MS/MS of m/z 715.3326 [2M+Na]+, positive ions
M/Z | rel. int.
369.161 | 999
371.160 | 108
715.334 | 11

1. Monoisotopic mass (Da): 346.1715
2. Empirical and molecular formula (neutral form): C19H26N2O2S
3. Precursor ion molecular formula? C38H52N4NaO4S2+
4. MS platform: Bruker timsTOF Pro 2
5. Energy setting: stepped 20/40/60 eV
6. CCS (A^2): 257.2
